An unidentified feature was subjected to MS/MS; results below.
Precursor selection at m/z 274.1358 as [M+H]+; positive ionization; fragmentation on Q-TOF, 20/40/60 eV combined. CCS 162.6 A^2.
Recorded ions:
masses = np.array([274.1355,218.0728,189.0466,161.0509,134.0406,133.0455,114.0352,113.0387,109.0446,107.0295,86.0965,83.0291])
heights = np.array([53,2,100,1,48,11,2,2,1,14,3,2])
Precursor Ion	C15H17FN3O+
Fragments	189.0466 C10H6FN2O+, 86.0965 C5H12N+
Formula	C15H16FN3O
Groups	amide; benzene ring; pyrazole; aryl fluoride
Smiles	CC1(C)CN(C(=O)c2cc(-c3ccccc3F)n[nH]2)C1
